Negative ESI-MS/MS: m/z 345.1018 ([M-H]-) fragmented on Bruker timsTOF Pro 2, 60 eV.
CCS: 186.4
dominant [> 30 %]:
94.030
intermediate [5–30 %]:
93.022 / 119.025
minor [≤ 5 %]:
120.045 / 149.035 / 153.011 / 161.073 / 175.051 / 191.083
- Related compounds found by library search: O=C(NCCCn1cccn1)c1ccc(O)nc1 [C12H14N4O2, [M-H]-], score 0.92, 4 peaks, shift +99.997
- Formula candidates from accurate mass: C13H16F2N4O5 (+0.6 ppm), C10H21Cl2FN6O2 (+1.1 ppm), C18H19ClN2O3 (+1.9 ppm), C16H18N4O3S (-2.6 ppm), C16H24ClO4P (-2.9 ppm); 92 CHNOPSFCl formulas within 10 ppm
- Which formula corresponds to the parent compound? C18H19ClN2O3
- Detected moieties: amide, benzene ring, pyridine, morpholine, aryl chloride
- Assigned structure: CC1(C)COC(c2cccc(Cl)c2)CN1C(=O)c1cc(O)ccn1
